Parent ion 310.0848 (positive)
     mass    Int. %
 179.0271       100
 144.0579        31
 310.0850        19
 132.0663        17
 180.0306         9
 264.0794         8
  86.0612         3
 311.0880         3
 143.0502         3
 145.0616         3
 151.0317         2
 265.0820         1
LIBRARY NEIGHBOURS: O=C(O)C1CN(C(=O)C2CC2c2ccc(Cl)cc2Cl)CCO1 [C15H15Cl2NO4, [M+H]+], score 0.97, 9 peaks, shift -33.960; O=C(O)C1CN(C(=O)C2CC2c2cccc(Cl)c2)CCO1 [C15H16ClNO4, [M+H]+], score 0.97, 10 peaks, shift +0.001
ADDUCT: [M+H]+
CANDIDATE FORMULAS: C12H17ClFNO5 (-1.3 ppm), C15H16ClNO4 (+2.4 ppm), C13H18ClF2NOS (+3.1 ppm), C10H17Cl2N5O2 (+5.2 ppm), C11H20NO5PS (-7.9 ppm); 56 CHNOPSFCl formulas within 10 ppm
FORMULA: C15H16ClNO4
FRAGMENTS: 264.0794 C14H15ClNO2+, 179.0271 C10H8ClO+, 132.0663 C5H10NO3+, 86.0612 C4H8NO+
NEUTRAL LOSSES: CH2O2 (formic acid (or H2O + CO)) to 264.0794
NAME: 4-[2-(2-chlorophenyl)cyclopropanecarbonyl]morpholine-2-carboxylic acid
SMILES: O=C(O)C1CN(C(=O)C2CC2c2ccccc2Cl)CCO1
INSTRUMENT: Bruker timsTOF Pro 2
COLLISION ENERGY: 20 eV
CCS: 165.7
